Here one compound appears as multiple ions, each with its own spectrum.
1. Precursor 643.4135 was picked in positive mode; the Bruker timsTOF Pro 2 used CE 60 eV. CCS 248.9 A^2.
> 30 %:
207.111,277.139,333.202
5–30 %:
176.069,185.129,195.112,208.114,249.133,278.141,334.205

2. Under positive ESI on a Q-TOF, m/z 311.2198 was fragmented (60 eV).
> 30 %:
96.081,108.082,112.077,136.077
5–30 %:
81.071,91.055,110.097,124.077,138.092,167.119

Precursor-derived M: 310.2121 from 643.4135 as [2M+Na]+; 310.2125 from 311.2198 as [M+H]+.
{"formula": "C14H26N6O2", "fragments": "from the [M+H]+ precursor, 136.077 C8H10NO+; 124.077 C7H10NO+; 112.077 C6H10NO+; 108.082 C7H10N+; 96.081 C6H10N+", "smiles": "CNC(=O)CC1(O)CCCN(Cc2nnnn2C(C)(C)C)C1"}
